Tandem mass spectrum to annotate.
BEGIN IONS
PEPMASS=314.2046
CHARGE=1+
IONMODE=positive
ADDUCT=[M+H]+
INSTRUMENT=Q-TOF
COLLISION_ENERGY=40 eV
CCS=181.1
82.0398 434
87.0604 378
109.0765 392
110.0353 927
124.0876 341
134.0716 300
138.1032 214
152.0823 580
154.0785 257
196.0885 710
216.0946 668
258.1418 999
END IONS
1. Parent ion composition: C16H26F2N3O+
2. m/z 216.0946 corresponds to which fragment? C9H12F2N3O+
3. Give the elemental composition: C16H25F2N3O
4. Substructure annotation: amide; pyrazole
5. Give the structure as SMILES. CC(C)Cn1ncc(NC(=O)CC2CC(F)(F)C2)c1C(C)C
